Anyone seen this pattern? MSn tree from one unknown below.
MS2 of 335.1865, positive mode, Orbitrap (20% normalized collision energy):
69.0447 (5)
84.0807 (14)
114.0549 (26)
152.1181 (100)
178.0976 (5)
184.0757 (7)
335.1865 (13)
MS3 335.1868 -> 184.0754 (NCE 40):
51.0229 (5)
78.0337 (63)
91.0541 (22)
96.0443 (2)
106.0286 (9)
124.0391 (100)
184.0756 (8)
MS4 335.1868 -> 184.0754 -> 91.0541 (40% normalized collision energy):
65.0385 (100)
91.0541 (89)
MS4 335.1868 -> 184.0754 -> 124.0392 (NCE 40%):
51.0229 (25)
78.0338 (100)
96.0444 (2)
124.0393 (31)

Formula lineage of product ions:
C20H23N4O+ -(C8H13N3)-> C12H10NO+ -(C5H3NO)-> C7H7+
Which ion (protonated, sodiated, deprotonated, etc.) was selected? [M+H]+
From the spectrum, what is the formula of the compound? C20H22N4O
Connectivity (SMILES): c1cc(C(=O)N2CCCCC2c2ncc[nH]2)[nH]c1Cc1ccccc1
